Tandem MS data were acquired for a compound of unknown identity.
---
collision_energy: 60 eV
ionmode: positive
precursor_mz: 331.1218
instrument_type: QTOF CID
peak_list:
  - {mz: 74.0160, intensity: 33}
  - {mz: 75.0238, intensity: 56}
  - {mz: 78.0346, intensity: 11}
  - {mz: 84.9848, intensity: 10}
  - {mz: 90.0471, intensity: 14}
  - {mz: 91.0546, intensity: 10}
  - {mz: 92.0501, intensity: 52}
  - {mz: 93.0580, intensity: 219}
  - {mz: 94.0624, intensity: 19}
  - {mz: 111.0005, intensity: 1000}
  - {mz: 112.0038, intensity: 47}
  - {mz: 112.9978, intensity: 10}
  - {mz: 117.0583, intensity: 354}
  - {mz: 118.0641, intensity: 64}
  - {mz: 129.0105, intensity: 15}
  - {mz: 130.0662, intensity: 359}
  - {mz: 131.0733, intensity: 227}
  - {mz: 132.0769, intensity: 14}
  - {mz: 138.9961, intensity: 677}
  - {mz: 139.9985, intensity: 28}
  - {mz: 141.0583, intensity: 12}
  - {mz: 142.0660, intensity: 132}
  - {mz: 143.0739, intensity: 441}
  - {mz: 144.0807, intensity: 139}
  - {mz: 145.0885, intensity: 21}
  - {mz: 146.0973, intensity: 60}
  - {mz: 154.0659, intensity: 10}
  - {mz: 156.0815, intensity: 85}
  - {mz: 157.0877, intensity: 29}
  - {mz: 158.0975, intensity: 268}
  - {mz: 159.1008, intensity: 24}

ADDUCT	[M+H]+
NEUTRAL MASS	330.1135
PRECURSOR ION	C18H20ClN2O2+
FRAGMENTS	143.0739 C10H9N+, 138.9961 C7H4ClO+, 111.0005 C6H4Cl+
FORMULA	C18H19ClN2O2
RDBE	10
GROUPS	amide, alcohol, benzene ring, pyridine, piperidine, aryl chloride
SMILES	O=C(c1cccc(Cl)c1)N1CCC(O)(Cc2ccccn2)CC1
